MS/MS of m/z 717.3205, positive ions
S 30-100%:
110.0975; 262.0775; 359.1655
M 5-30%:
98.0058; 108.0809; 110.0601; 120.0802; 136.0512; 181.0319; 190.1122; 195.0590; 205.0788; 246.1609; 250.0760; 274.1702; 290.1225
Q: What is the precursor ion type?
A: [2M+H]+
Q: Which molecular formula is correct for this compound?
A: C17H22N6OS
Q: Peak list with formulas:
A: 359.1655 C17H23N6OS+, 250.0760 C10H12N5OS+, 205.0788 C11H13N2S+, 195.0590 C9H11N2OS+, 136.0512 C6H6N3O+, 110.0975 C7H12N+, 108.0809 C7H10N+, 98.0058 C4H4NS+
Q: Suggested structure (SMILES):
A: C=CCn1cc(C(=O)N(Cc2nccs2)C2CC23CCNCC3)nn1
Q: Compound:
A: N-{6-azaspiro[2.5]octan-1-yl}-1-(prop-2-en-1-yl)-N-[(1,3-thiazol-2-yl)methyl]-1H-1,2,3-triazole-4-carboxamide
Q: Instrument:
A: Bruker timsTOF Pro 2
Q: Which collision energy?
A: 60 eV
Q: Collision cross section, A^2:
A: 255.8
